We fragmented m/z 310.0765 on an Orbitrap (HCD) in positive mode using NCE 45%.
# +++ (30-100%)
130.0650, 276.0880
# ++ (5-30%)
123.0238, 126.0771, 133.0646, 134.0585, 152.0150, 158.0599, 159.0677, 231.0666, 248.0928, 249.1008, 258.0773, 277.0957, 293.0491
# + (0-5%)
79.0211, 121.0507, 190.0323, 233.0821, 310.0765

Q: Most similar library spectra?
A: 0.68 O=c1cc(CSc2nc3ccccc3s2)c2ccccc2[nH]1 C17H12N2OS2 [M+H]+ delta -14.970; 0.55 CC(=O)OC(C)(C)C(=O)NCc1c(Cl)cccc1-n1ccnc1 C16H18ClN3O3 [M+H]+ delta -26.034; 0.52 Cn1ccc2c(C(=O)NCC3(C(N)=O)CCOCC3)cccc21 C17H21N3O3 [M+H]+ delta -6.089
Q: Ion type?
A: [M+H]+
Q: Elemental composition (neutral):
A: C15H11N5OS
Q: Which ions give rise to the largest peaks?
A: 293.0491 C15H9N4OS+, 159.0677 C10H9NO+, 158.0599 C10H8NO+, 152.0150 C5H4N4S+, 130.0650 C9H8N+
Q: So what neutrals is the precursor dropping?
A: H3N (ammonia) to 293.0491
Q: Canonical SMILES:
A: Oc1cc(CSc2ncnc3nc[nH]c23)c2ccccc2n1
